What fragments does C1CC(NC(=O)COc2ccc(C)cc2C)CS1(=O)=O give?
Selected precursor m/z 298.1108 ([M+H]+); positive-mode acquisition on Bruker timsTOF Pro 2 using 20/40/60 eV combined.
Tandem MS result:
peak_list = [(77.0388, 28), (79.0543, 27), (91.0543, 4), (103.0548, 19), (105.0703, 95), (107.0494, 7), (107.0858, 8), (121.0650, 4), (122.0731, 8), (135.0813, 100), (136.0438, 7), (148.0436, 74), (150.0385, 4), (163.0764, 9), (280.1012, 7), (298.1095, 16)]
Ion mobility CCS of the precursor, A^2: 172.5
